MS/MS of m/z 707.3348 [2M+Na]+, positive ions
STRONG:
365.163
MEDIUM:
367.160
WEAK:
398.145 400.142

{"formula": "C15H26N4O3S", "instrument": "Bruker timsTOF Pro 2", "collision_energy": "20/40/60 eV combined", "ccs": "261.1"}
